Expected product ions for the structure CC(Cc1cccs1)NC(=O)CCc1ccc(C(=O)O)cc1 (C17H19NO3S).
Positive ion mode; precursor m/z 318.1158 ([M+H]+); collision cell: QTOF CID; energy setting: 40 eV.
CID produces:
91.0552 (6) = C7H7+, 97.0114 (100) = C5H5S+, 105.0708 (12) = C8H9+, 125.0427 (82) = C7H9S+, 131.0498 (14) = C9H7O+, 135.0450 (8) = C8H7O2+, 149.0610 (15) = C9H9O2+, 176.0712 (8) = C10H10NO2+
